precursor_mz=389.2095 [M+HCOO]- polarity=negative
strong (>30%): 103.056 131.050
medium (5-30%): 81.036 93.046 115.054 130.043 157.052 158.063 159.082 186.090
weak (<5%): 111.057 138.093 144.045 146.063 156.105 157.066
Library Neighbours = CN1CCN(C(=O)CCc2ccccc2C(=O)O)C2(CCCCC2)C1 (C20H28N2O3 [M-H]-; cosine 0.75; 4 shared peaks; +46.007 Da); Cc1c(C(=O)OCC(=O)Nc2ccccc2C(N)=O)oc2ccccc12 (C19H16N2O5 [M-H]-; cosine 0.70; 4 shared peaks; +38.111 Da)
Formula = C20H28N2O3
Fragments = 159.082 C11H11O-, 158.063 C10H8NO-, 131.050 C9H7O-, 115.054 C9H7-, 103.056 C8H7-
Smiles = c1ccc(CC(NC(=O)CCC2CCCCO2)C(=O)NC2CC2)cc1
Name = N-cyclopropyl-2-[3-(oxan-2-yl)propanamido]-3-phenylpropanamide
Instrument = Bruker timsTOF Pro 2
Collision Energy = 60 eV
Ccs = 195.7
